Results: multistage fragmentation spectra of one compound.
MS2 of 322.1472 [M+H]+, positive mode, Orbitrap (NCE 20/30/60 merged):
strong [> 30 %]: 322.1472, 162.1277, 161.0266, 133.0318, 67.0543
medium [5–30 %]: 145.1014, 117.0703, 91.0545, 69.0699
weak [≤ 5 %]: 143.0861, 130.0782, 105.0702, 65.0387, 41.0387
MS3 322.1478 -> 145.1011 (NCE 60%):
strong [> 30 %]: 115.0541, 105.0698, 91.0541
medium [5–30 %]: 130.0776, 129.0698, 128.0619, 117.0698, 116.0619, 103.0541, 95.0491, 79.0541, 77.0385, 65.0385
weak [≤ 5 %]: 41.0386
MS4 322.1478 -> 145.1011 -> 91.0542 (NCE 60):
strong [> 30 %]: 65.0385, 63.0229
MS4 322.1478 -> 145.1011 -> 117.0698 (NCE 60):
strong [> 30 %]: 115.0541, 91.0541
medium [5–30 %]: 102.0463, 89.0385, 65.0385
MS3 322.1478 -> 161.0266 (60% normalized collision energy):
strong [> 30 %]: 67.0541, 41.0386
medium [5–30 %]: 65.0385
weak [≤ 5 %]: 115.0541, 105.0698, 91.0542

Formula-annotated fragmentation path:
C17H24NO3S+ -(C6H11NO3S)-> C11H13+ -(C4H6)-> C7H7+
C17H24NO3S+ -(C6H11NO3S)-> C11H13+ -(C2H4)-> C9H9+
C17H24NO3S+ -(C11H15N)-> C6H9O3S+
Which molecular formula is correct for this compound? C17H23NO3S
Molecular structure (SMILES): CC1(C)c2ccccc2CCN1C(=O)C1CCS(=O)(=O)CC1
